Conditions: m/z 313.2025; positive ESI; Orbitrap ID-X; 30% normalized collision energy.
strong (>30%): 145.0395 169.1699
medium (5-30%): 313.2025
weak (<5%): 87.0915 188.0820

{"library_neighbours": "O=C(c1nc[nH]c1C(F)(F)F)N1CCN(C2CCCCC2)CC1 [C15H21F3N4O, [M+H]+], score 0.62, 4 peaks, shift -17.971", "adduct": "[M+H]+", "neutral_mass": "312.1950", "formula": "C18H24N4O", "rdbe": "9", "smiles": "C(=O)(c1c[nH]c2ncccc12)N1CCN(C2CCCCC2)CC1", "name": "1-CYCLOHEXYL-4-{1H-PYRROLO[2,3-B]PYRIDINE-3-CARBONYL}PIPERAZINE"}
